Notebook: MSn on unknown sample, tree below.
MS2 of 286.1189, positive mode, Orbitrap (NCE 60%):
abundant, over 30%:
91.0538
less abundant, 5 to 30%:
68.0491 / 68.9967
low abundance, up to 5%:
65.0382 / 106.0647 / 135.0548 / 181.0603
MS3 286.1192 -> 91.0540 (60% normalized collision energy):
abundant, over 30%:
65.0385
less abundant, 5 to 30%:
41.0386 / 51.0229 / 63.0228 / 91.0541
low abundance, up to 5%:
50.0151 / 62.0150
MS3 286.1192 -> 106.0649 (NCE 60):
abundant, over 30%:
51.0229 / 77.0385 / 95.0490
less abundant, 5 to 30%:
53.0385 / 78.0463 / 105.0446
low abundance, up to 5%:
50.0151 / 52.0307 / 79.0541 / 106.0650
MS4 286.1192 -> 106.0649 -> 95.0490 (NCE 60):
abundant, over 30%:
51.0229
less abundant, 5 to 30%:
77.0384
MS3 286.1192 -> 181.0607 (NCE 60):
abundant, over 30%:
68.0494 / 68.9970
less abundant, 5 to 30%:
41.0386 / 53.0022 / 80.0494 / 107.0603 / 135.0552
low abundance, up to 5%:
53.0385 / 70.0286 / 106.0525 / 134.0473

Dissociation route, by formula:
C15H16N3O3+ -(C8H9N3O3)-> C7H7+
C15H16N3O3+ -(C8H8N2O3)-> C7H8N+
adduct: [M+H]+
formula: C15H15N3O3
smiles: O=C(NOCc1ccccc1)c1cnc(C2CC2)[nH]c1=O
